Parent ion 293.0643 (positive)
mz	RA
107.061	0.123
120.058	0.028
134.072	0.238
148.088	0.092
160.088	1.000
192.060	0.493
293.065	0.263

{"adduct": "[M+H]+", "formula": "C11H12N6S2", "precursor_ion": "C11H13N6S2+", "smiles": "Cc1cc(C)n2cc(CSc3nnc(N)s3)nc2n1", "instrument": "Bruker timsTOF Pro 2", "collision_energy": "20/40/60 eV combined", "ccs": "165.2"}
